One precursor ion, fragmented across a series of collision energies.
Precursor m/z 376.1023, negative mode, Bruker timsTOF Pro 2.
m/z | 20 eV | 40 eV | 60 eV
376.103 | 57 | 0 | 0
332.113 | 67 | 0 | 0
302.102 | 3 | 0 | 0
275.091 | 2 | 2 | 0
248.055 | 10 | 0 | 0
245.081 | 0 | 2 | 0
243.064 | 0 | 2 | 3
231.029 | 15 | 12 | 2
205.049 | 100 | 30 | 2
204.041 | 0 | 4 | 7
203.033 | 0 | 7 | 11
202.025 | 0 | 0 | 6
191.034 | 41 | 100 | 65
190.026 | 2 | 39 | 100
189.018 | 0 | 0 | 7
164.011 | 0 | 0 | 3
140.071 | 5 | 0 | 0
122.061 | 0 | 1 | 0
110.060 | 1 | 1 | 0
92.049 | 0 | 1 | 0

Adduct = [M-H]-
Fragments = 332.113 C18H19FNO2S-; 248.055 C13H11FNOS-; 231.029 C13H8FOS-; 203.033 C12H8FS-; 191.034 C11H8FS-; 190.026 C11H7FS-
Formula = C19H20FNO4S
Smiles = Cc1cc(C(=O)N(CC(=O)O)C2CCOCC2)sc1-c1ccc(F)cc1
